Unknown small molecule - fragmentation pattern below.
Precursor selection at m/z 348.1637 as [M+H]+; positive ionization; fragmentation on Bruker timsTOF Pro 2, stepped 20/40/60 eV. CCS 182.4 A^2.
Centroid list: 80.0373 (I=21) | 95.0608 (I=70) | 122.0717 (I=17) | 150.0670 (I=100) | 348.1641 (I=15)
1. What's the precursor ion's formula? C17H20F2N5O+
2. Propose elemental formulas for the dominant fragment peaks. 150.0670 C7H8N3O+; 95.0608 C5H7N2+; 80.0373 C4H4N2+
3. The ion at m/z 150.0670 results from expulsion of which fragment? C10H12F2N2
4. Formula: C17H19F2N5O
5. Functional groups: amide; aniline nitrogen; benzene ring; piperazine; aryl fluoride
6. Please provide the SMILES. CN(C)c1cnc(C(=O)N2CCN(c3cccc(F)c3F)CC2)cn1
